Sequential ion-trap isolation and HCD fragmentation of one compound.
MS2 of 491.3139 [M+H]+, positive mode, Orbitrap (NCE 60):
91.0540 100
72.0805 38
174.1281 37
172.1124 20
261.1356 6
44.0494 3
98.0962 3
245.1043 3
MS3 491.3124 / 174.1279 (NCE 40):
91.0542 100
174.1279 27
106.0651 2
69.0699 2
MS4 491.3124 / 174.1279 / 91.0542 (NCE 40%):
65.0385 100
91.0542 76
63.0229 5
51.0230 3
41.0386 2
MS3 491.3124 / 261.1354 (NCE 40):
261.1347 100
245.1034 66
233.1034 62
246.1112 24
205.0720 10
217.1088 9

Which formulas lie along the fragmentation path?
C28H39N6O2+, minus C16H23N5O2 gives C12H16N+, minus C5H9N gives C7H7+
C28H39N6O2+, minus C15H22N2 gives C13H17N4O2+
FORMULA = C28H38N6O2
SMILES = COc1cc2nc(N3CCCN(C)CC3)nc(NC3CCN(Cc4ccccc4)CC3)c2cc1OC
